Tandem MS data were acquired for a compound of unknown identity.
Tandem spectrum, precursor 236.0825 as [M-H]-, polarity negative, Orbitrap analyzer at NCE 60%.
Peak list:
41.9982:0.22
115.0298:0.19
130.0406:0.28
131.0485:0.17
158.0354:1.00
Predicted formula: C14H11N3O
Which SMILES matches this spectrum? O=C(Nc1cc2cc[nH]c2cn1)c1ccccc1
State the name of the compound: OAC1
